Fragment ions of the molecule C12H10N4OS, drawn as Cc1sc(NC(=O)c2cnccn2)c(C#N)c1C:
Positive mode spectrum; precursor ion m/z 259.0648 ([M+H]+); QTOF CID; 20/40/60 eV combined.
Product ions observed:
strong (>30%): 79.0296 107.0246 241.0554
medium (5-30%): 80.0371 232.0536 259.0651
weak (<5%): 137.0176 151.0343 154.0327 163.0332
CCS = 156.6
